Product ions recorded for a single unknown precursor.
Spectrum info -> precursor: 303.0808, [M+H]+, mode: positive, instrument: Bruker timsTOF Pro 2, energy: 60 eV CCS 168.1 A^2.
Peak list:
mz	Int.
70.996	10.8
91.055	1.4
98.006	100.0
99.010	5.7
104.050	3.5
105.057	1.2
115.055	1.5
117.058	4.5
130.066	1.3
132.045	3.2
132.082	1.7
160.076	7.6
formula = C15H14N2O3S
rdbe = 10
smiles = c1(C(=O)OCc2cncs2)cccc(N2CCCC2=O)c1
